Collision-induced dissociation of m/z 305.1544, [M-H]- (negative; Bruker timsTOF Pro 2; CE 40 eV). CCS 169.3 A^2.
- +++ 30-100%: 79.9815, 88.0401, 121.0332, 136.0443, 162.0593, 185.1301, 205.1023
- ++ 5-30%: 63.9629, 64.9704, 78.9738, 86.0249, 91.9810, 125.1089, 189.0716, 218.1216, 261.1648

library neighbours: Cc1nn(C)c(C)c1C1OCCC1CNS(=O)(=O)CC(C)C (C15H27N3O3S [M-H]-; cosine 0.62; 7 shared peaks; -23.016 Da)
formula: C13H26N2O4S
smiles: CCCCS(=O)(=O)N1CCCC(N(C)CC(=O)O)CC1
